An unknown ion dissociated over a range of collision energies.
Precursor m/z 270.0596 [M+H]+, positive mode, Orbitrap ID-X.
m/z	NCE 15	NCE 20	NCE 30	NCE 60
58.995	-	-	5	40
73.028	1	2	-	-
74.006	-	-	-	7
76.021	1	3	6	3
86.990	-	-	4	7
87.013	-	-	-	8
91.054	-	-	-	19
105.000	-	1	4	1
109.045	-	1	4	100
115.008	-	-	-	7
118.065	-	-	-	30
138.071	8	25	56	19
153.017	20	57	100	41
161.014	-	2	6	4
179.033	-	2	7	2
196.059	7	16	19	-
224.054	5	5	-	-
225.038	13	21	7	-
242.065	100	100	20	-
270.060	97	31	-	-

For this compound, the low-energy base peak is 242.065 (C11H13FNO2S+) and the high-energy base peak is 109.045 (C7H6F+).
1. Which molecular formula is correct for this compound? C12H12FNO3S
2. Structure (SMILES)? O=C(O)C1CSC(Cc2ccccc2F)C(=O)N1
